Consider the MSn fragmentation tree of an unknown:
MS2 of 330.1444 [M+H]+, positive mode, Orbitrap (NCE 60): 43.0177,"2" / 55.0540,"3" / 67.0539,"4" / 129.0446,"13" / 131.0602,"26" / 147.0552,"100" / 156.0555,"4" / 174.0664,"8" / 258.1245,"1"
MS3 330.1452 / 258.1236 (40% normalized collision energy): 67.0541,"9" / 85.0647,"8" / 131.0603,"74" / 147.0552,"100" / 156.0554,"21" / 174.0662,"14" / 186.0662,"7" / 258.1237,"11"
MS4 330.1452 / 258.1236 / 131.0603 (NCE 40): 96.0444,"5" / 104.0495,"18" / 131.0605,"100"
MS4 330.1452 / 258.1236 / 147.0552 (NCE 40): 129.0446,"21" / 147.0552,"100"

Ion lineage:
C17H20N3O4+, minus C3H4O2 gives C14H16N3O2+, minus C6H9NO2 gives C8H7N2+
formula	C17H19N3O4
smiles	C(CC(=O)O)N(C(=O)c1nccc2cccnc12)C1CCOCC1
